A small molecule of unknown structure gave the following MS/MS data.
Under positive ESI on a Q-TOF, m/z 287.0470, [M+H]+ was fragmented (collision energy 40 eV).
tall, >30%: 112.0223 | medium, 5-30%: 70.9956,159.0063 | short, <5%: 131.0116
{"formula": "C12H9F3N2OS", "name": "2,3,6-trifluoro-N-[(2-methyl-1,3-thiazol-4-yl)methyl]benzamide", "smiles": "Cc1nc(CNC(=O)c2c(F)ccc(F)c2F)cs1"}
